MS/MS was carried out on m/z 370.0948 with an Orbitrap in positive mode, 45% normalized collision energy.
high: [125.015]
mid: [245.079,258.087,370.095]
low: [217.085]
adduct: [M+H]+
candidate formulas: C19H16ClN3O3 (-1.3 ppm), C11H13FN9O3P (+3.3 ppm), C15H17FN3O5P (-4.0 ppm), C13H21Cl2N3O5 (+4.6 ppm); 61 CHNOPSFCl formulas within 5 ppm
formula: C19H16ClN3O3
diagnostic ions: 125.015 = chlorobenzyl
smiles: O=c1c(NCc2ccccc2Cl)nccn1-c1ccc2c(c1)OCCO2
